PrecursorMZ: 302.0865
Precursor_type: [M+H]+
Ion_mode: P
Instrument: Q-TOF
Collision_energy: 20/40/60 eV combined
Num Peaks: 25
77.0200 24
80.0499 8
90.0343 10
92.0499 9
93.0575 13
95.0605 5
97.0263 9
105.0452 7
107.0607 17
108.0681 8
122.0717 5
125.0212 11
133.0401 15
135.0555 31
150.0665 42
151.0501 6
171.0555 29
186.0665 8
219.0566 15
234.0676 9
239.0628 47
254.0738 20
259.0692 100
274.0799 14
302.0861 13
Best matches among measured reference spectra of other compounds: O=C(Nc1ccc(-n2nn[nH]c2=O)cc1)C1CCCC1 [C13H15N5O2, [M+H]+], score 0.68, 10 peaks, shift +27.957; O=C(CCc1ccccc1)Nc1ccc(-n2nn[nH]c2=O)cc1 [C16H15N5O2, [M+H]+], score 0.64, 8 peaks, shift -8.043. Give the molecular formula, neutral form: C11H10F3N5O2. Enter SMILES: O=C(CCC(F)(F)F)Nc1ccc(-n2nn[nH]c2=O)cc1.
